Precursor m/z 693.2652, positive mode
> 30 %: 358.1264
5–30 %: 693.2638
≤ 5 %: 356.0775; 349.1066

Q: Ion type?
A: [2M+Na]+
Q: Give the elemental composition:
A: C17H21NO6
Q: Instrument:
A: Bruker timsTOF Pro 2
Q: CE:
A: 20 eV
Q: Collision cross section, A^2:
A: 239.5
